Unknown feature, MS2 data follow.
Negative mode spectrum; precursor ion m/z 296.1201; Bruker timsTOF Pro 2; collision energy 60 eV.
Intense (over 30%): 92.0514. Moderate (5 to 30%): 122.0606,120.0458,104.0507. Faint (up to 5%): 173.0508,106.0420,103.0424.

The [M-H]- assignment implies a neutral mass of 296.1201 + 1.0073 = 297.1274 Da.
27 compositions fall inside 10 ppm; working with C17H16FN3O (-1.2 ppm; RDBE 11).
So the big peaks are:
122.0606 C7H8NO-, loss of C10H7FN2
120.0458 C7H6NO-, loss of C10H9FN2
104.0507 C7H6N-, loss of C10H9FN2O
Suggested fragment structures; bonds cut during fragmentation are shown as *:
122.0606 *Nc1cccc(CO)c1
120.0458 *Nc1cccc(CO)c1
Annotation: OCc1cccc(NCc2c[nH]nc2-c2ccc(F)cc2)c1, C17H16FN3O
